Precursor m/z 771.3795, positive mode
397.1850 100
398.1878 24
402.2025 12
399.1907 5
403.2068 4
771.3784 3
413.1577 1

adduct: [2M+Na]+
formula: C19H26N4O4
rdbe: 9
instrument: Bruker timsTOF Pro 2
collision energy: 20 eV
ccs: 269.9
